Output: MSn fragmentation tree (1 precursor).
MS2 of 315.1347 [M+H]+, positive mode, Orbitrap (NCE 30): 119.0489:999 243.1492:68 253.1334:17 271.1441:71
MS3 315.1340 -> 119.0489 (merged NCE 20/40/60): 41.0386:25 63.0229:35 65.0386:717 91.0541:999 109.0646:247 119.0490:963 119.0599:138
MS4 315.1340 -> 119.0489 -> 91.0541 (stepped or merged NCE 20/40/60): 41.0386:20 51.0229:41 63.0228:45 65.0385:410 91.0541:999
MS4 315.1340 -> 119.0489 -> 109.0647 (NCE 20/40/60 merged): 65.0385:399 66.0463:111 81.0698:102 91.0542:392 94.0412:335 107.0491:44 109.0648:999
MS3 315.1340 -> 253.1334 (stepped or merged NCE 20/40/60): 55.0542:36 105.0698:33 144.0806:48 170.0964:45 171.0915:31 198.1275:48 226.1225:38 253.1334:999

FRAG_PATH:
C17H19N2O4+ -(C9H12N2O3)-> C8H7O+ -(CO)-> C7H7+
C17H19N2O4+ -(CH2O3)-> C16H17N2O+
FORMULA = C17H18N2O4
SMILES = Cc1ccc(C(=O)N2CCC(c3ocnc3C(=O)O)CC2)cc1
